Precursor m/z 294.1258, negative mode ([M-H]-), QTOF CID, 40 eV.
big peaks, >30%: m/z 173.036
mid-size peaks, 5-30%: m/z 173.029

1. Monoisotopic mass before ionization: 295.1321
2. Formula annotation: C17H17N3O2
3. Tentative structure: N#CC1(C(=O)Nc2ccc3c(c2)CC(=O)N3)CC12CCCC2
